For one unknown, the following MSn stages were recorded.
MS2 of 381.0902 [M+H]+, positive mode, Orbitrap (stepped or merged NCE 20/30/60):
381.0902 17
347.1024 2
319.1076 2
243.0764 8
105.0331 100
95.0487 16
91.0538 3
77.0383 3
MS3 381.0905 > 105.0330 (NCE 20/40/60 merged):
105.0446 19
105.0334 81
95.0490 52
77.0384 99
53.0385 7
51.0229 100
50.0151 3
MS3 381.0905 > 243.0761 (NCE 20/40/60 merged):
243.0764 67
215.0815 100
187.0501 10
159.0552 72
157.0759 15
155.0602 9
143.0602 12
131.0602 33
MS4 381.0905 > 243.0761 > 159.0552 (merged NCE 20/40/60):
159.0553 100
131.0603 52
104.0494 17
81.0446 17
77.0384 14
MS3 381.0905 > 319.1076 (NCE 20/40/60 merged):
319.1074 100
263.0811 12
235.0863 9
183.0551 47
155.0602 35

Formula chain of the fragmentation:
C20H17N2O4S+ -(C13H12N2O3S)-> C7H5O+
C20H17N2O4S+ -(CH2OS)-> C19H15N2O3+
FORMULA: C20H16N2O4S
SMILES: O=C(CSc1nccn(-c2ccc3c(c2)OCCO3)c1=O)c1ccccc1
